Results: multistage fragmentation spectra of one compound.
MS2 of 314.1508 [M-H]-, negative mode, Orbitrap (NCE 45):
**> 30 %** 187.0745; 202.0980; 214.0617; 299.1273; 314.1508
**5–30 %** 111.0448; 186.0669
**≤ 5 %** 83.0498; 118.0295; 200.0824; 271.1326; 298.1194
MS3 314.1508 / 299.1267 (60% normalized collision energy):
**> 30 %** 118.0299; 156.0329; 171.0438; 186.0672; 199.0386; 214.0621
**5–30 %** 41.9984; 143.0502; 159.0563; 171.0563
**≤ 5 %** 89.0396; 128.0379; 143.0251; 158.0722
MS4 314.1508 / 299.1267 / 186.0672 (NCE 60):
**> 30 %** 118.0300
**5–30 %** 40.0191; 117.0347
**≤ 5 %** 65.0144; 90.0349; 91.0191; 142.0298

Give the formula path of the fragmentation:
C17H20N3O3-, minus CH3 gives C16H17N3O3-, minus C6H9O2 gives C10H8N3O-
{"formula": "C17H21N3O3", "smiles": "COc1cccc(-c2cc(NC(=O)C3CCOCC3)n(C)n2)c1"}
